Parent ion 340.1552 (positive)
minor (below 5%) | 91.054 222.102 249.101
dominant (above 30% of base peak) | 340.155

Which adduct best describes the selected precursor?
[M+H]+
Which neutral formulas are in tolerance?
C13H27ClN3O3P (+0.2 ppm), C21H17N5 (-1.4 ppm), C12H23ClFN5O3 (+1.7 ppm), C14H23F2NO6 (-4.2 ppm), C12H26ClN5O2S (-4.9 ppm); 22 CHNOPSFCl formulas within 5 ppm
Provide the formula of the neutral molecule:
C21H17N5
What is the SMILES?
c1ccc(Cn2c3ccccc3n3c(Nc4ccccc4)nnc23)cc1
Which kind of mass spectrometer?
Orbitrap ID-X
Collision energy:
NCE 20
